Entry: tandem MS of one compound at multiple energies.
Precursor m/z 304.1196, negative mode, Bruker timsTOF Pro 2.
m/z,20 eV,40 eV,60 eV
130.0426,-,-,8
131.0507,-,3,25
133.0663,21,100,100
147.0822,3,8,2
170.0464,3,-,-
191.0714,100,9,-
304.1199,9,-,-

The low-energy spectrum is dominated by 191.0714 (C11H11O3-), the high-energy spectrum by 133.0663 (C9H9O-).
{"adduct": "[M-H]-", "formula": "C16H19NO5", "smiles": "O=C(O)C1COCCN1C(=O)COc1ccc2c(c1)CCC2"}
